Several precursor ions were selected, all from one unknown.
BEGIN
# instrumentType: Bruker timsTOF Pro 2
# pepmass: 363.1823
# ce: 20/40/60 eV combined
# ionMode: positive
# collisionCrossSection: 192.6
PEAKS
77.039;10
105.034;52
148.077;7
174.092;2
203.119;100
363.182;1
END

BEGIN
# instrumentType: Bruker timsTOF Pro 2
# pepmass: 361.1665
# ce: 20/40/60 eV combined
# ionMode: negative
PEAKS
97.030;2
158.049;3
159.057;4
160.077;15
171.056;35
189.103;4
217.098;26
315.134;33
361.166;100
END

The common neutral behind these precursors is 362.1750 from 363.1823 as [M+H]+; 362.1738 from 361.1665 as [M-H]-.
Proposed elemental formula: C21H22N4O2. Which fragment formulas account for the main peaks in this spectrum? from the [M+H]+ precursor, 203.119 C12H15N2O+, 148.077 C9H10NO+, 105.034 C7H5O+, 77.039 C6H5+. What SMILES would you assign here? O=C(c1ccccc1)N1CCN(CCc2nc3ccccc3c(=O)[nH]2)CC1.
